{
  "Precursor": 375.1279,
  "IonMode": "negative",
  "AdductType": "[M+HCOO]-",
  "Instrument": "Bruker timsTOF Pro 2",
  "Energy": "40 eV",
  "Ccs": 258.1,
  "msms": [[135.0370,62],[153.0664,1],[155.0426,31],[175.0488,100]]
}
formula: C14H17F3N4O2
name: 2-[3-({[5-methyl-6-(trifluoromethyl)pyridin-3-yl]carbamoyl}amino)cyclobutyl]acetamide
smiles: Cc1cc(NC(=O)NC2CC(CC(N)=O)C2)cnc1C(F)(F)F
